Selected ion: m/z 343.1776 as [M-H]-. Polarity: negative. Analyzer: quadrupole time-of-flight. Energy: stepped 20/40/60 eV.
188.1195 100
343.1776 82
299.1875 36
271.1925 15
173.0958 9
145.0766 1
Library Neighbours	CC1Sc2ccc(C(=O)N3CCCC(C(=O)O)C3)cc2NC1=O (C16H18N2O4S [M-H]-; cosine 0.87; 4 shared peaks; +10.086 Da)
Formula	C18H24N4O3
Precursor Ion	C18H23N4O3-
Neutral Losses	CO2 (carbon dioxide) to 299.1875
Name	1-[1,3-dimethyl-6-(propan-2-yl)-1H-pyrazolo[3,4-b]pyridine-4-amido]cyclopentane-1-carboxylic acid
Smiles	Cc1nn(C)c2nc(C(C)C)cc(C(=O)NC3(C(=O)O)CCCC3)c12
